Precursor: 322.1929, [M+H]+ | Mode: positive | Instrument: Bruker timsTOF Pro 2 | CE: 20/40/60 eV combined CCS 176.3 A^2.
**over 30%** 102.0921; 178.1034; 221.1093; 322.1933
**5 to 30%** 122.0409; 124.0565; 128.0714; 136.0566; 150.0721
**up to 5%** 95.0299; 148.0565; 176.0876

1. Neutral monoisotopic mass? 321.1853
2. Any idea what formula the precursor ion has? C17H25FN3O2+
3. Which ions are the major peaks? 221.1093 C12H14FN2O+, 178.1034 C11H13FN+, 150.0721 C9H9FN+, 136.0566 C8H7FN+, 128.0714 C6H10NO2+, 124.0565 C7H7FN+, 122.0409 C7H5FN+, 102.0921 C5H12NO+
4. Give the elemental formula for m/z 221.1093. C12H14FN2O+
5. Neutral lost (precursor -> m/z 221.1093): C5H11NO
6. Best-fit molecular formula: C17H24FN3O2
7. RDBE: 7
8. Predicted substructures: alcohol, aniline nitrogen, urea, benzene ring, piperidine, pyrrolidine, aryl fluoride
9. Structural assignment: O=C(NC1CCCN(c2ccccc2F)C1)N1CCC(CO)C1
